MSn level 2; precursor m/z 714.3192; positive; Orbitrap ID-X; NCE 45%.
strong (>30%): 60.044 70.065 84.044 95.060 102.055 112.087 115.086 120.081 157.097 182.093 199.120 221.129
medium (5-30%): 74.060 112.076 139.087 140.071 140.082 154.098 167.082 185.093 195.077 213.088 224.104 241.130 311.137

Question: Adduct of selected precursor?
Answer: [M+H]+
Question: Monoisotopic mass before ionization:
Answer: 713.3133
Question: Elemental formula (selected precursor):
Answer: C32H44N9O10+
Question: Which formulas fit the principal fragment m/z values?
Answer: 157.097 C7H13N2O2+, 120.081 C8H10N+, 115.086 C5H11N2O+, 102.055 C4H8NO2+, 70.065 C4H8N+
Question: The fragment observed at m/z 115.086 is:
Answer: C5H11N2O+
Question: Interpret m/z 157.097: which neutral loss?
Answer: C25H31N7O8
Question: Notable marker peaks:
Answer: 120.081 = phenylalanine immonium
Question: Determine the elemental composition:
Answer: C32H43N9O10
Question: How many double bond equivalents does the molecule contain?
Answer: 16
Question: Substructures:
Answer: carboxylic acid; amide; alcohol; nitro; guanidine; benzene ring
Question: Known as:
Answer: RETF
Question: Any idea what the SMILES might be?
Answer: CC(=O)NC(CCCN=C(N)N)C(=O)NC(CCC(=O)O)C(=O)NC(C(=O)NC(Cc1ccccc1)C(=O)Nc1ccc([N+](=O)[O-])cc1)C(C)O
